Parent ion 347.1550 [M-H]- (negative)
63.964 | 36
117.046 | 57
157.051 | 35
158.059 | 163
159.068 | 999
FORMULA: C17H24N4O2S
PRECURSOR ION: C17H23N4O2S-
FRAGMENTS: 159.068 C8H7N4-, 157.051 C8H5N4-, 63.964 O2S-
GROUPS: aniline nitrogen, sulfonamide, benzene ring
SMILES: CC(C)n1cnnc1-c1ccccc1NS(=O)(=O)CC1CCCC1
INSTRUMENT: Bruker timsTOF Pro 2
COLLISION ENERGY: 60 eV
CCS: 181.6
